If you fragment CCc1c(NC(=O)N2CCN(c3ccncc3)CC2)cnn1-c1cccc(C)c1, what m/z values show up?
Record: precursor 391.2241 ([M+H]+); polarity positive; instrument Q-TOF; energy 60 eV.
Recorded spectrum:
Faint, below 5%: 79.042; 94.053; 170.084; 172.064; 200.082. Moderate, 5-30%: 80.050; 93.058; 94.065; 95.061; 107.061; 135.092; 185.108; 213.091; 228.114. Intense, above 30% of base peak: 121.076; 164.118.
